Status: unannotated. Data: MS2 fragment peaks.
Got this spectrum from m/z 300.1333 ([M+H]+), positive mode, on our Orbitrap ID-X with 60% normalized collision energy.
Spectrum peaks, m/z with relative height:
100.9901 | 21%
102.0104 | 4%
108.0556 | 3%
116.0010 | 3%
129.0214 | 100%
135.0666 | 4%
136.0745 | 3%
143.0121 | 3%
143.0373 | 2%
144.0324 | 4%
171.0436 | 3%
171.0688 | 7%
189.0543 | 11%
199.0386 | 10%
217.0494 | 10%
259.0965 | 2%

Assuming [M+H]+, what neutral mass results? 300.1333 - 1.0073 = 299.1260 Da.
Mass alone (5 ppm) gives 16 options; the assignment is C11H18ClN7O, error -0.4 ppm, RDBE 6.
Key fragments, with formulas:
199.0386 C7H8ClN4O+, loss of C4H11N3
136.0745 C6H8N4+, loss of C5H11ClN3O
135.0666 C6H7N4+, loss of C5H12ClN3O
Fragment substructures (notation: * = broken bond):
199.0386 *C(=O)c1nc(Cl)c(N(*)CC)nc1N
Chemical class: Organoheterocyclic compounds > Diazines > Pyrazines
The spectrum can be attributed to EIPA, C11H18ClN7O, CCN(c1nc(N)c(C(=O)N=C(N)N)nc1Cl)C(C)C.
